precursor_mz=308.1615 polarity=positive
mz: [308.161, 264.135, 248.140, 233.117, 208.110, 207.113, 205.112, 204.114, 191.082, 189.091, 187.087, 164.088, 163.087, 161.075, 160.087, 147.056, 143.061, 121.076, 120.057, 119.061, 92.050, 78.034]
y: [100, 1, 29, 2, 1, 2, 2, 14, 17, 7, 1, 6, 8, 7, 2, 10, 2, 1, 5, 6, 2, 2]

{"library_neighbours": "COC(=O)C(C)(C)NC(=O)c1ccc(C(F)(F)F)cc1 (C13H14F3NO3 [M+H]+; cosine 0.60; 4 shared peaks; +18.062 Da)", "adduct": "[M+H]+", "formula": "C15H21N3O4", "fragments": "248.140 C13H18N3O2+, 204.114 C11H14N3O+, 191.082 C10H11N2O2+, 163.087 C9H11N2O+, 147.056 C8H7N2O+, 120.057 C6H6N3+, 119.061 C7H7N2+", "rdbe": "7", "smiles": "COC(=O)C(C)(C)NC(=O)c1ccc(N2CCOCC2)nc1", "instrument": "Bruker timsTOF Pro 2", "collision_energy": "stepped 20/40/60 eV", "ccs": "180.0"}
